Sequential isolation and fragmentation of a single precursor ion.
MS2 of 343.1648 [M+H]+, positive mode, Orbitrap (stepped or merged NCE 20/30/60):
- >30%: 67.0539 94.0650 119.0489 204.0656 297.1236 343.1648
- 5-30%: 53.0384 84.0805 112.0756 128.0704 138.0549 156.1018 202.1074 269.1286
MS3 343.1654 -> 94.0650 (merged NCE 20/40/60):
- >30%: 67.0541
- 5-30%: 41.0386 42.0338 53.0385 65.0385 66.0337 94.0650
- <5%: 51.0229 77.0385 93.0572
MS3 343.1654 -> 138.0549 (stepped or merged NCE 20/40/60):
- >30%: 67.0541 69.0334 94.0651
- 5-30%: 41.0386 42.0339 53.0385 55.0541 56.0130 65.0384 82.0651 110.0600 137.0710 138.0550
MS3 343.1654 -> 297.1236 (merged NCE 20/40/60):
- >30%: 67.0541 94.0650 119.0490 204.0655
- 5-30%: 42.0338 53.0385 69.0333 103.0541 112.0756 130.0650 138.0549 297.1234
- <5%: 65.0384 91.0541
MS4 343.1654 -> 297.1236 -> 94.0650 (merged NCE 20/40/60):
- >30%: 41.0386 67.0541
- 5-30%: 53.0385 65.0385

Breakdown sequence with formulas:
C19H23N2O4+ -(C13H15NO4)-> C6H8N+
C19H23N2O4+ -(C12H15NO2)-> C7H8NO2+
C19H23N2O4+ -(C2H6O)-> C17H17N2O3+ -(C11H9NO3)-> C6H8N+
Write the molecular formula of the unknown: C19H22N2O4
Annotated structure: CCOC(=O)C1CCCN(C(=O)c2cc(-c3ccc(C)cc3)on2)C1
